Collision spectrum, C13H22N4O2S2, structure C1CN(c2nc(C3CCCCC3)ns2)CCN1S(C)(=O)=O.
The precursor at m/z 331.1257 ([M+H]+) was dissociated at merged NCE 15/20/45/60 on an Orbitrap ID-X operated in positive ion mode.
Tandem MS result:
Peak m/z|Abund
55.0543|4.3
59.9903|6.7
81.0700|4.3
83.0605|18.9
83.0856|9.6
88.0217|9.6
115.0328|6.5
142.0689|7.9
184.0909|14.9
195.0262|11.9
196.0911|5.3
331.1255|100.0
